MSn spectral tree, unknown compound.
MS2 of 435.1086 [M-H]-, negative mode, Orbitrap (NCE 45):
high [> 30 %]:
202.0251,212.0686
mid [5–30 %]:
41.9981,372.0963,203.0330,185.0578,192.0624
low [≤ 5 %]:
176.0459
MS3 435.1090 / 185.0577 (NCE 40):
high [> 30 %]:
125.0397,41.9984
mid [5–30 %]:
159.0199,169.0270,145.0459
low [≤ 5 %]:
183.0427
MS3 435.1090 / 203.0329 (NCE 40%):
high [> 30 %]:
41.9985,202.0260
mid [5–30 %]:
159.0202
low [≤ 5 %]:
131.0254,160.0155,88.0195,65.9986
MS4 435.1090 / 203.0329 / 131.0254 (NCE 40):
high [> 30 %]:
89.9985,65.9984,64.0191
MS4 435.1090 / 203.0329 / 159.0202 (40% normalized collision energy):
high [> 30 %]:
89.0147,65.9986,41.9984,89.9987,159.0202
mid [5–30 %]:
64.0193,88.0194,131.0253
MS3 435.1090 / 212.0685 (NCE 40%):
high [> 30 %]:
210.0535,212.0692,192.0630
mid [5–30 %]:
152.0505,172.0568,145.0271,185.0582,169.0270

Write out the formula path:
C20H15F4N4O3-, minus C10H7FN4O3 gives C10H8F3-
C20H15F4N4O3-, minus C9H6FN3O3 gives C11H9F3N-
Formula	C20H16F4N4O3
Smiles	Cc1cc(C(=O)N2CCC(F)(c3cccc(C(F)(F)F)c3)C2)nc2[nH]c(=O)[nH]c(=O)c12
